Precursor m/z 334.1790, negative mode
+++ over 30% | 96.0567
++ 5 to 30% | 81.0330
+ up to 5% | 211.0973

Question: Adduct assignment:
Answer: [M-H]-
Question: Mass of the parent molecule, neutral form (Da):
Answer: 335.1858
Question: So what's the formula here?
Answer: C18H21N7
Question: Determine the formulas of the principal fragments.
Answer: 211.0973 C12H11N4-; 96.0567 C4H6N3-; 81.0330 C3H3N3-
Question: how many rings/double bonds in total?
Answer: 12
Question: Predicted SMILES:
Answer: C(C)c1nncn1CCNc1nc(-c2cccnc2)nc2c1CCC2
Question: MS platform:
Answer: Bruker timsTOF Pro 2
Question: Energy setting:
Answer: 40 eV
Question: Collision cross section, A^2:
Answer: 187.2
